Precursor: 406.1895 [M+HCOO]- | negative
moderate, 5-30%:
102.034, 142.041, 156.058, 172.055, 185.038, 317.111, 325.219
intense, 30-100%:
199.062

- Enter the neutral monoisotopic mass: 361.1903
- Neutral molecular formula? C21H23N5O
- Assigned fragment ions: 199.062 C10H7N4O-
- Best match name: 1-{[(3,4-diethylphenyl)amino]methyl}-4-methyl-4H,5H-[1,2,4]triazolo[4,3-a]quinazolin-5-one
- Proposed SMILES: CCc1ccc(NCc2nnc3n(C)c(=O)c4ccccc4n23)cc1CC
- Which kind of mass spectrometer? Bruker timsTOF Pro 2
- Energy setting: 40 eV
- CCS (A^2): 273.8
